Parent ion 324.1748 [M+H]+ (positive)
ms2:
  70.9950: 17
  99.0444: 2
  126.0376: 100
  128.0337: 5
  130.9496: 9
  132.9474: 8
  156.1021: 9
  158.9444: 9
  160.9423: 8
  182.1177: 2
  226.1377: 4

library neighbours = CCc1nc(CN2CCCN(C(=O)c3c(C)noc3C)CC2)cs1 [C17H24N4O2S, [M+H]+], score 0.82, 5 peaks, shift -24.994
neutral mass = 323.1667
formula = C16H25N3O2S
precursor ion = C16H26N3O2S+
fragments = 226.1377 C11H20N3S+, 156.1021 C8H14NO2+, 126.0376 C6H8NS+
smiles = CCc1nc(CN2CCCN(C(=O)C3CCOC3)CC2)cs1
name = 1-[(2-ethyl-1,3-thiazol-4-yl)methyl]-4-(oxolane-3-carbonyl)-1,4-diazepane
instrument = Bruker timsTOF Pro 2
collision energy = 40 eV
ccs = 169.6
